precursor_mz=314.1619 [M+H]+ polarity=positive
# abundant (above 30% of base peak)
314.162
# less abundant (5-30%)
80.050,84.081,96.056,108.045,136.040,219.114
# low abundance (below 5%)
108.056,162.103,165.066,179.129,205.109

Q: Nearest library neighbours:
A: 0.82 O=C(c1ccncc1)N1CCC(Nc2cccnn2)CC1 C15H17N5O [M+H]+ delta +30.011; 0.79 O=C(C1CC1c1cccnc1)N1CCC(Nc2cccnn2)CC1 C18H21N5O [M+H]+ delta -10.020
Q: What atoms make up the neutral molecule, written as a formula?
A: C16H19N5O2
Q: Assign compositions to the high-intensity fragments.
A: 219.114 C12H15N2O2+, 179.129 C9H15N4+, 136.040 C7H6NO2+, 108.045 C6H6NO+, 96.056 C4H6N3+, 84.081 C5H10N+, 80.050 C5H6N+
Q: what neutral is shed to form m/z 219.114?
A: C4H5N3
Q: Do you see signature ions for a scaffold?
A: 84.081 = tetrahydropyridinium (piperidine type)
Q: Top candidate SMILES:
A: O=C(c1cc(C2CC2)no1)N1CCC(Nc2cccnn2)CC1
Q: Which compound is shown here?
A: N-[1-(3-cyclopropyl-1,2-oxazole-5-carbonyl)piperidin-4-yl]pyridazin-3-amine
Q: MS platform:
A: Bruker timsTOF Pro 2
Q: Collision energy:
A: stepped 20/40/60 eV
Q: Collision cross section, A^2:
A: 174.4
